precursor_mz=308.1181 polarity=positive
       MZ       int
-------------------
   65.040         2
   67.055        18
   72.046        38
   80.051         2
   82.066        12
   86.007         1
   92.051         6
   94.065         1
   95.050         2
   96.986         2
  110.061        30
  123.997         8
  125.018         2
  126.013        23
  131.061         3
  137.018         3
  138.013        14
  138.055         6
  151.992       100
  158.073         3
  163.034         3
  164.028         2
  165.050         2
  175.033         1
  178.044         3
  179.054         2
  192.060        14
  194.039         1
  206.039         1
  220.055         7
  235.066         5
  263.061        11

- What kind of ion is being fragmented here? [M+H]+
- Formula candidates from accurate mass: C21H13N3 (-0.4 ppm), C13H17N5O2S (+1.7 ppm), C18H14FN3O (-4.1 ppm), C12H19ClF5N (-5.8 ppm); 40 CHNOPSFCl formulas within 10 ppm
- Which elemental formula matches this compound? C13H17N5O2S
- Identify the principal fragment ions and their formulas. 192.060 C9H10N3S+, 151.992 C5H2N3OS+, 138.013 C5H4N3S+, 126.013 C4H4N3S+, 110.061 C6H8NO+, 82.066 C5H8N+, 72.046 C3H6NO+, 67.055 C5H7+
- Key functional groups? urea, piperidine, thiazole
- Which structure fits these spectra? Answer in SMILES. CN(C)C(=O)N1CCC(c2nc(-c3cscn3)no2)CC1
- Instrument: Bruker timsTOF Pro 2
- CE: 40 eV
- CCS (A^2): 165.4
